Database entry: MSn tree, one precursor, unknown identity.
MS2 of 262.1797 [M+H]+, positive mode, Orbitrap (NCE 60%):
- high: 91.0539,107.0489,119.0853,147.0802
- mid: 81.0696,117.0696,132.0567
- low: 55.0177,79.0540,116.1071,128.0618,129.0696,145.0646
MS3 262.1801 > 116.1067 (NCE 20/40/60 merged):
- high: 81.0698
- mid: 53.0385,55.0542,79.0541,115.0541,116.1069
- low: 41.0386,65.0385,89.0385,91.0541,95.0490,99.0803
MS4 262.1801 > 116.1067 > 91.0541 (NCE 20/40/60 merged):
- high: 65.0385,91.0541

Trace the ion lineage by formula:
C16H24NO2+ -(C10H10O)-> C6H14NO+
FORMULA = C16H23NO2
SMILES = Oc1ccc2c(c1)C(NC1CCC(O)CC1)CCC2
